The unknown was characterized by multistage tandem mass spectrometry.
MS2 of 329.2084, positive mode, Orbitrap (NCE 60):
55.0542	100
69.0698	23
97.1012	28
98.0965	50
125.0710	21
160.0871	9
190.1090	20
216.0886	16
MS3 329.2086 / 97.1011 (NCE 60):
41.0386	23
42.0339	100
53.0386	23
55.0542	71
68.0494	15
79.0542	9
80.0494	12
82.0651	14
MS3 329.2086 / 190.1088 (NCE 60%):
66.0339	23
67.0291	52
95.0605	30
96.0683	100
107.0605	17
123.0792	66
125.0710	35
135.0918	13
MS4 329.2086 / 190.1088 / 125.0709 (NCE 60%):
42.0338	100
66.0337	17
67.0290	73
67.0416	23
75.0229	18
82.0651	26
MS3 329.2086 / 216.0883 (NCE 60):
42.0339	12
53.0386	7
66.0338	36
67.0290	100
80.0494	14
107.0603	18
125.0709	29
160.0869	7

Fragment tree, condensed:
C17H25N6O+, minus C10H12N6O gives C7H13+
C17H25N6O+, minus C8H13NO gives C9H12N5+
C17H25N6O+, minus C7H15N gives C10H10N5O+
- Fragmented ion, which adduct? [M+H]+
- Which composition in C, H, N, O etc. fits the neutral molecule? C17H24N6O
- What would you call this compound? N-[1-(4,6-dimethylpyrimidin-2-yl)-1H-pyrazol-5-yl]-2,2,4-trimethylpyrrolidine-1-carboxamide
- Output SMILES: Cc1cc(C)nc(-n2nccc2NC(=O)N2CC(C)CC2(C)C)n1
